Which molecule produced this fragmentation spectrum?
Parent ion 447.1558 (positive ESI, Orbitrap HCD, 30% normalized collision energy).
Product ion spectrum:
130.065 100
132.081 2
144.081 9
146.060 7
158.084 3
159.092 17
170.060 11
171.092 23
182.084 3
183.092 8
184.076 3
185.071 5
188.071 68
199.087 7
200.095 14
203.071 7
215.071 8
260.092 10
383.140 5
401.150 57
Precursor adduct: [M+H]+. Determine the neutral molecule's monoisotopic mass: 446.1478. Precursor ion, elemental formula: C25H23N2O6+. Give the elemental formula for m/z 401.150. C24H21N2O4+. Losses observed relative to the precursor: CH2O2 (formic acid (or H2O + CO)) to 401.150. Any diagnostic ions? 159.092 = tryptophan immonium; 130.065 = indolylmethyl (quinolinium). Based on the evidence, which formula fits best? C25H22N2O6. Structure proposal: O=C(COc1ccc2c3c(c(=O)oc2c1)CCC3)NC(Cc1c[nH]c2ccccc12)C(=O)O.
